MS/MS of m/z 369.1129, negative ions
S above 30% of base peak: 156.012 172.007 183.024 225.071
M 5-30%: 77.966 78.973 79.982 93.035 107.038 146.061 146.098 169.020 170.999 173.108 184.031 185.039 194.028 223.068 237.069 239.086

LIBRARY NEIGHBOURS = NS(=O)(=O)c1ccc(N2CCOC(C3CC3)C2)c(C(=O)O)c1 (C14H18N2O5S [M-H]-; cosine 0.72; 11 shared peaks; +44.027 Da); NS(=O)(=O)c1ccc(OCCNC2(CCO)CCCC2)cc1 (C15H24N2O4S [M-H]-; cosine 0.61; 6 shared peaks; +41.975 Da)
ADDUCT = [M-H]-
FORMULA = C16H22N2O6S
SMILES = O=S(N)(=O)c1ccc(N2CC(CC)OC3(CCOC3)C2)c(C(=O)O)c1
INSTRUMENT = Bruker timsTOF Pro 2
COLLISION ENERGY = 40 eV
CCS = 189.6
